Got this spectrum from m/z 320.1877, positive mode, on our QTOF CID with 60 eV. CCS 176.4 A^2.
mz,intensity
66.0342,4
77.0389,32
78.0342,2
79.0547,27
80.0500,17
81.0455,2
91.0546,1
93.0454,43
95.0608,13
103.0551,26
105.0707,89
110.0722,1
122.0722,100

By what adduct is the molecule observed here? [M+H]+
From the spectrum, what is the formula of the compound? C19H21N5
Identify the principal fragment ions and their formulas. 122.0722 C6H8N3+, 105.0707 C8H9+, 93.0454 C5H5N2+
Write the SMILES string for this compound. Cc1ccnc(N2CCc3c(ncn3CCc3ccccc3)C2)n1
Q: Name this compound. 4-methyl-2-[1-(2-phenylethyl)-1H,4H,5H,6H,7H-imidazo[4,5-c]pyridin-5-yl]pyrimidine
